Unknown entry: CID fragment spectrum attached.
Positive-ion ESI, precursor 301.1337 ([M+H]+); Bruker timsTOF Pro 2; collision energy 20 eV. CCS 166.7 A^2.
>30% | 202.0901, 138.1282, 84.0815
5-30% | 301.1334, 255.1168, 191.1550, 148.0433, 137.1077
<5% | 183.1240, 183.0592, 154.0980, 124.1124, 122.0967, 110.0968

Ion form [M+H]+; neutral M computed as 301.1337 - 1.0073 = 300.1264.
Within 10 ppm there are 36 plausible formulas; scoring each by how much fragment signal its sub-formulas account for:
C12H18ClFN6 -0.4 ppm, 51%
C9H21FN4O4S -1.1 ppm, 69%
C12H20N4O3S +2.7 ppm, 79%
C10H25N2O4PS -2.8 ppm, 69%
Highest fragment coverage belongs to C12H20N4O3S, which deviates by +2.7 ppm and has RDBE 5.
Reading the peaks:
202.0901 C9H16NO2S+, loss of C3H5N3O
148.0433 C5H10NO2S+, loss of C7H11N3O
84.0815 C5H10N+, loss of C7H11N3O3S; tetrahydropyridinium (piperidine type)
Fragment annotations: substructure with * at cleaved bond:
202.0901 *C1CCCN(S(=O)(=O)CC2CC2)C1
84.0815 *C1CCCN(*)C1
What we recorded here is [1-(1-cyclopropylmethanesulfonylpiperidin-3-yl)-1H-1,2,3-triazol-4-yl]methanol, with formula C12H20N4O3S and SMILES O=S(=O)(CC1CC1)N1CCCC(n2cc(CO)nn2)C1.
